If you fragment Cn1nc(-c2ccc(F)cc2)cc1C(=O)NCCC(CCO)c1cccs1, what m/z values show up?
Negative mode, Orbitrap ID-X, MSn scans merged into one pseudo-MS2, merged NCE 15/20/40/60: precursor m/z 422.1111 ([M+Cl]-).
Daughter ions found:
41.9983	16	CNO-
54.0348	13	C3H4N-
386.1350	24	C20H21FN3O2S-
422.1128	100
